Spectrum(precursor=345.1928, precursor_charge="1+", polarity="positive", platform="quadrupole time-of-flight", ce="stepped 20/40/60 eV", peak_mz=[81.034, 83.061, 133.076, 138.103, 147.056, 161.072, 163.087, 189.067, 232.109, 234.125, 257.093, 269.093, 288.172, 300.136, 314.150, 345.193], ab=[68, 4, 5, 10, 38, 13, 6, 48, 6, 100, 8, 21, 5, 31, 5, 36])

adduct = [M+H]+
candidate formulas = C9H26FN8O3P (+1.7 ppm), C18H24N4O3 (+2.0 ppm), C12H25N8O2P (+5.0 ppm), C18H24F4N2 (-5.9 ppm); 43 CHNOPSFCl formulas within 10 ppm
formula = C18H24N4O3
fragments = 300.136 C16H18N3O3+, 269.093 C15H13N2O3+, 234.125 C12H16N3O2+, 189.067 C10H9N2O2+, 161.072 C9H9N2O+, 147.056 C8H7N2O+, 138.103 C7H12N3+, 81.034 C5H5O+
smiles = CCN1C(=O)CCC(C(=O)N(C)Cc2ccco2)C1c1ccnn1C
name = (2S,3S)-1-ethyl-N-[(furan-2-yl)methyl]-N-methyl-2-(1-methyl-1H-pyrazol-5-yl)-6-oxopiperidine-3-carboxamide
